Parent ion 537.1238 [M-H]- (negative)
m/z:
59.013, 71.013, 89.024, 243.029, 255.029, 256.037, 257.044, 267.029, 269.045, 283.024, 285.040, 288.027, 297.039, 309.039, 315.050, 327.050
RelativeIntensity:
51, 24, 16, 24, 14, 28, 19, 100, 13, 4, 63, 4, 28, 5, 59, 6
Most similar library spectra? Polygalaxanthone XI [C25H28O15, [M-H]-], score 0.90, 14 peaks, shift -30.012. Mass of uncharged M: 538.1323. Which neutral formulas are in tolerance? C23H20F5N6O2P (+1.0 ppm), C24H26O14 (-2.2 ppm), C15H26Cl2F6N6O4 (+2.6 ppm); 332 CHNOPSFCl formulas within 5 ppm. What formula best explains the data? C24H26O14. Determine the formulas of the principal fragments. 315.050 C16H11O7-; 297.039 C16H9O6-; 285.040 C15H9O6-; 267.029 C15H7O5-; 256.037 C14H8O5-; 243.029 C13H7O5-; 71.013 C3H3O2-; 59.013 C2H3O2-. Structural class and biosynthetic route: Shikimates and Phenylpropanoids / Xanthones / Plant xanthones. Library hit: Sibiricaxanthone B. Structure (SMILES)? O=c1c2cc(O)ccc2oc2cc(O)c(C3OC(CO)C(O)C(O)C3OC3OCC(O)(CO)C3O)c(O)c12. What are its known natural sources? Polygala sibirica, Polygala tenuifolia. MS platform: Orbitrap ID-X. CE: NCE 60.
